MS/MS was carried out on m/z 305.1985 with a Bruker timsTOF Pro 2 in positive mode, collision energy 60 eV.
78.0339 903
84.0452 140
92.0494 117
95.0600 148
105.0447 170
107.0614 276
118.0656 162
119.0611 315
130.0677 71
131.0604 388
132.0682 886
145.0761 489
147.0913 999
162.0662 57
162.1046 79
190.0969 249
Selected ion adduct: [M+H]+. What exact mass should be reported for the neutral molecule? 304.1899. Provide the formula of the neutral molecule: C16H24N4O2. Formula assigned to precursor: C16H25N4O2+. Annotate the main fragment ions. 147.0913 C9H11N2+; 132.0682 C8H8N2+; 78.0339 C5H4N+. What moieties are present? urea, pyridine, morpholine, pyrrolidine. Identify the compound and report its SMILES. CC1CN(C(=O)NC2CCN(c3ccccn3)C2)C(C)CO1. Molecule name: 2,5-dimethyl-N-[1-(pyridin-2-yl)pyrrolidin-3-yl]morpholine-4-carboxamide.
